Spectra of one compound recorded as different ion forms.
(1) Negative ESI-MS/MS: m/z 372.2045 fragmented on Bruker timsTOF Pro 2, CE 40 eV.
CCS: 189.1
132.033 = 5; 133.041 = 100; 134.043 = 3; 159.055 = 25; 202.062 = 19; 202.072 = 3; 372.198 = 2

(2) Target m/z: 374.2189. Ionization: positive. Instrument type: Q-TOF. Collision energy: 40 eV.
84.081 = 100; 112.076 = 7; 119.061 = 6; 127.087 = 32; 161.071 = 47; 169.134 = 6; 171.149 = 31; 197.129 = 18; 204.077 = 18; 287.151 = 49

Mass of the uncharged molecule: 373.2118 from 372.2045 as [M-H]-, 373.2116 from 374.2189 as [M+H]+.
Question: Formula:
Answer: C19H27N5O3
Question: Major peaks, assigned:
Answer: from the [M+H]+ precursor, 287.151 C15H19N4O2+, 171.149 C9H19N2O+, 161.071 C9H9N2O+, 127.087 C6H11N2O+, 84.081 C5H10N+
Question: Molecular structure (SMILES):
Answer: O=C(NCCn1c(=O)[nH]c2ccccc21)N1CCCC1CN1CCOCC1
